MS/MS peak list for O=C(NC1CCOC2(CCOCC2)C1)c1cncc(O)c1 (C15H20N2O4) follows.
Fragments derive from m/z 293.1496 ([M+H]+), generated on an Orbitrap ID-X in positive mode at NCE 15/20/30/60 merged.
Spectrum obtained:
56.049 10 C3H6N+
79.054 5 C6H7+
81.070 5 C6H9+
94.029 11 C5H4NO+
96.044 18 C5H6NO+
112.039 6 C5H6NO2+
122.024 22 C6H4NO2+
139.050 26 C6H7N2O2+
165.066 7 C8H9N2O2+
177.066 8 C9H9N2O2+
195.076 12 C9H11N2O3+
293.150 100 C15H21N2O4+
